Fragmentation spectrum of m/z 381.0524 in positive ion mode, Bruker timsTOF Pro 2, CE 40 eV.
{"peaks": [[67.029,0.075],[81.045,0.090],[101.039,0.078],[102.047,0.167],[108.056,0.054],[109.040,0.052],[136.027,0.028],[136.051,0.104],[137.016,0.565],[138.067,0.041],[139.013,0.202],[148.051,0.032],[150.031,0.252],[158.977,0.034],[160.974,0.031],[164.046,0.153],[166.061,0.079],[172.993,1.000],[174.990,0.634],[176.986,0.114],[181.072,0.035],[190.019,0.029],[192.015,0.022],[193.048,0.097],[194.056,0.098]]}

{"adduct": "[M+H]+", "neutral_mass": "380.0443", "candidate_formulas": "C16H14Cl2N4O3 (+2.2 ppm), C17H11F3N2O3S (+2.3 ppm), C19H18ClFOS2 (-5.4 ppm); 201 CHNOPSFCl formulas within 10 ppm", "formula": "C16H14Cl2N4O3", "fragments": "172.993 C8H7Cl2+, 164.046 C7H6N3O2+, 150.031 C6H4N3O2+, 137.016 C8H6Cl+, 102.047 C8H6+", "smiles": "n1c(C(=O)NCCc2c(Cl)cccc2Cl)c2c(C)onc2c(=O)n1C"}
